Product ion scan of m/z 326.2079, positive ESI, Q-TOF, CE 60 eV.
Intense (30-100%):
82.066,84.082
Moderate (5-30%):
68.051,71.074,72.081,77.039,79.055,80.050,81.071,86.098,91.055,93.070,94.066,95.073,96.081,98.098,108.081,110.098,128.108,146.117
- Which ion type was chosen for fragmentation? [M+H]+
- Chemical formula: C16H27N3O4
- Structural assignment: OCC1CN(C(=O)NCCCc2c(C)noc2C)CC(C)(C)O1
